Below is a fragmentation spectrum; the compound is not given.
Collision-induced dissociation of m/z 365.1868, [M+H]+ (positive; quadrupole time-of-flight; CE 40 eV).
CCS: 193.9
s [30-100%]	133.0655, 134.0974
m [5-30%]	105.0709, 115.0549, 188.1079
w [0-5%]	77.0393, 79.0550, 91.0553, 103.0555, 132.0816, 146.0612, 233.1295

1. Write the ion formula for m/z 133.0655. C9H9O+
2. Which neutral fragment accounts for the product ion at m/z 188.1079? C10H11NO2
3. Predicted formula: C22H24N2O3
4. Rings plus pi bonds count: 12
5. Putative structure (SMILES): Cc1cccc(N2CC(C(=O)NC3c4ccccc4CC3O)CC2=O)c1C
6. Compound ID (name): 1-(2,3-dimethylphenyl)-N-(2-hydroxy-2,3-dihydro-1H-inden-1-yl)-5-oxopyrrolidine-3-carboxamide
